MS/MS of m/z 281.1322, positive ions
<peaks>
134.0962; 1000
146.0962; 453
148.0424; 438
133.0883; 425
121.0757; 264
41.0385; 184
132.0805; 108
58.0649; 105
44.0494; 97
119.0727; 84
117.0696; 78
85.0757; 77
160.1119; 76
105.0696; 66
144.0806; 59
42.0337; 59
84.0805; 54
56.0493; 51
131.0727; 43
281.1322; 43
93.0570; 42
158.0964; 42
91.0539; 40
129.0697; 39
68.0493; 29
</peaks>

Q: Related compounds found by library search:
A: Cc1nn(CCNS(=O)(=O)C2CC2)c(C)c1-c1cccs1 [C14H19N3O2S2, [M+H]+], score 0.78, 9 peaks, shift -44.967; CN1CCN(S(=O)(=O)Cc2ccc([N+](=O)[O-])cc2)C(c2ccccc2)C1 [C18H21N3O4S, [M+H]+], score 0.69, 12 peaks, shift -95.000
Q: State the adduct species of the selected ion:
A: [M+H]+
Q: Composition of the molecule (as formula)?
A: C14H20N2O2S
Q: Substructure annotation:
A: tertiary amine, sulfonamide, benzene ring, piperazine
Q: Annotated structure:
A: CN1CCN(S(=O)(=O)C2CC2)C(c2ccccc2)C1
Q: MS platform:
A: Orbitrap ID-X
Q: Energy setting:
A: NCE 45
